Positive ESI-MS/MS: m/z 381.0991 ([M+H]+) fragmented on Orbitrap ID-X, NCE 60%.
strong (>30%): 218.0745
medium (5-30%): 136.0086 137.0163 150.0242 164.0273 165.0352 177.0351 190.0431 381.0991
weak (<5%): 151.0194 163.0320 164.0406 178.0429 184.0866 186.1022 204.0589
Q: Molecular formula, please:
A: C17H15F3N4OS
Q: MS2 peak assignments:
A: 218.0745 C11H12N3S+; 190.0431 C9H8N3S+; 177.0351 C8H7N3S+; 165.0352 C7H7N3S+; 164.0273 C7H6N3S+; 163.0320 C8H7N2S+; 137.0163 C6H5N2S+; 136.0086 C6H4N2S+
Q: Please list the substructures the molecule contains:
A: pyridine; pyrrolidine; thiazole; trifluoromethyl
Q: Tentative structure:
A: FC(F)(F)c1cccc(OCC2CCN(c3nc4cnccc4s3)C2)n1
